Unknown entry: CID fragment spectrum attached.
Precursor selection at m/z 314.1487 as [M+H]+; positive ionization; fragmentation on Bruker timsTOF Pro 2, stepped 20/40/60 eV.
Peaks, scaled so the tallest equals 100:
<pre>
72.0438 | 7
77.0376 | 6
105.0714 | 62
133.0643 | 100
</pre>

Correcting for [M+H]+, the parent compound comes out at 314.1487 - 1.0073 = 313.1414 Da.
Formula: C17H19N3O3, -3.9 ppm, RDBE 10 (one of 35 candidates at 10 ppm).
Major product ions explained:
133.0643 C9H9O+, loss of C8H11N3O2
105.0714 C8H9+, loss of C9H11N3O3
77.0376 C6H5+, loss of C11H15N3O3; phenyl
72.0438 C3H6NO+, loss of C14H14N2O2
The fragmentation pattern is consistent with c1cccc2c1C(NC(=O)CCc1nc(C3CC3)no1)CCO2, formula C17H19N3O3.
